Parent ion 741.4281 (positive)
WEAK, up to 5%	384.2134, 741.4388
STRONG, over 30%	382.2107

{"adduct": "[2M+Na]+", "formula": "C20H29N3O3", "fragments": "382.2107 C20H29N3NaO3+", "instrument": "Bruker timsTOF Pro 2", "collision_energy": "20 eV", "ccs": "274.6"}
